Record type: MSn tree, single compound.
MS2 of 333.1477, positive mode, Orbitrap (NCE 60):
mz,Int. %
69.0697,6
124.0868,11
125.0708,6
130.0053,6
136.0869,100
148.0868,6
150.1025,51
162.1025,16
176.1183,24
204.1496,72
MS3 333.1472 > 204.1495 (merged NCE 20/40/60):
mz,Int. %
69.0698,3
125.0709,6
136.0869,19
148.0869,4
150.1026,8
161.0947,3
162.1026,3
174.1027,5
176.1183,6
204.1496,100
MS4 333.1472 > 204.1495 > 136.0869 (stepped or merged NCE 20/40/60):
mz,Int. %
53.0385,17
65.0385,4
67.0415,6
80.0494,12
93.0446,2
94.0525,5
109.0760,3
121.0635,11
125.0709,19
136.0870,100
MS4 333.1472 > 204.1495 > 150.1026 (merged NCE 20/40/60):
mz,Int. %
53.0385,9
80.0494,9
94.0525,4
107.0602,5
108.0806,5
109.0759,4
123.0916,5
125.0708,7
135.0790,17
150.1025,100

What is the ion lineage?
C17H22ClN4O+ -(C5H4ClNO)-> C12H18N3+ -(C5H8)-> C7H10N3+
C17H22ClN4O+ -(C5H4ClNO)-> C12H18N3+ -(C4H6)-> C8H12N3+
{"adduct": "[M+H]+", "formula": "C17H21ClN4O", "smiles": "CCc1cnc(N2CCC(COc3ccncc3Cl)CC2)nc1"}
